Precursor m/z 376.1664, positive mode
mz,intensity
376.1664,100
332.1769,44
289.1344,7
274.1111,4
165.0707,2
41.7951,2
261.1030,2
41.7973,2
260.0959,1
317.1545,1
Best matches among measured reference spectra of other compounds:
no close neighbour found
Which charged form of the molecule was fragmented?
[M+H]+
Monoisotopic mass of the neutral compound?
375.1594
Formula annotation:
C19H22FN3O4
State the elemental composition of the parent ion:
C19H23FN3O4+
Major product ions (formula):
332.1769 C18H23FN3O2+, 289.1344 C16H18FN2O2+, 274.1111 C15H15FN2O2+
What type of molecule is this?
Quinolines and derivatives / Quinoline carboxylic acids
Assigned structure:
COc1c(N2CCNC(C)C2)c(F)cc2c(=O)c(C(=O)O)cn(C3CC3)c12
Can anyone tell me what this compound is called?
Gatifloxacin
Instrument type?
Orbitrap ID-X
Collision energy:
NCE 20
